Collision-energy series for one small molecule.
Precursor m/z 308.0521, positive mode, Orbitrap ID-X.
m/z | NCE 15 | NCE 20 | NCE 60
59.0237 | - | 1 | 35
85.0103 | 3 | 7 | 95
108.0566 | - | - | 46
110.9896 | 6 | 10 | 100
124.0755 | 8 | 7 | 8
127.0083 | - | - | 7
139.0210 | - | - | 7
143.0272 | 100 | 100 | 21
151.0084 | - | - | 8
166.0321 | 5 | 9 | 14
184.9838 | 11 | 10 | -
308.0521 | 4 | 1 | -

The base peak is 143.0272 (C5H7N2OS+) when the collision energy is low and 110.9896 (C5H3OS+) when it is high.
How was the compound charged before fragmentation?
[M+H]+
Fragment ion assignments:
184.9838 C6H5N2OS2+; 166.0321 C8H8NOS+; 143.0272 C5H7N2OS+; 110.9896 C5H3OS+; 85.0103 C4H5S+; 59.0237 CH3N2O+
Provide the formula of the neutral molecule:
C13H13N3O2S2
Predicted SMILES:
COc1ccc(NC(=S)NNC(=O)c2cccs2)cc1
